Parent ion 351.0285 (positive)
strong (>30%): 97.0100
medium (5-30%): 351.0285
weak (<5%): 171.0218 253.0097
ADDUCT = [M+H]+
FORMULA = C15H14N2O2S3
FRAGMENTS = 171.0218 C6H7N2O2S+, 97.0100 C5H5S+
SMILES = O=S(=O)(c1cccs1)N(Cc1ccsc1)Cc1ccccn1
INSTRUMENT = Orbitrap ID-X
COLLISION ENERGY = NCE 20
